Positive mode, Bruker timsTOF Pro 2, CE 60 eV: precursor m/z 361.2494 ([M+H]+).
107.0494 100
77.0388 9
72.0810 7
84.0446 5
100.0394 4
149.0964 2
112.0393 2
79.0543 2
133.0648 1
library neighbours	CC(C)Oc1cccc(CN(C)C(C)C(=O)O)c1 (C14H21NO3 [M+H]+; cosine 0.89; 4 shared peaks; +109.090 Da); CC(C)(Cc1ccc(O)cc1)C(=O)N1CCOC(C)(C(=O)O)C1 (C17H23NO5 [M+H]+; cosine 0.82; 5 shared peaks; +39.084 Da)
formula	C21H32N2O3
fragments	107.0494 C7H7O+; 77.0388 C6H5+; 72.0810 C4H10N+
groups	amide, lactam, benzene ring
name	5-oxo-1-(propan-2-yl)-N-{4-[4-(propan-2-yloxy)phenyl]butan-2-yl}pyrrolidine-3-carboxamide
smiles	CC(CCc1ccc(OC(C)C)cc1)NC(=O)C1CC(=O)N(C(C)C)C1
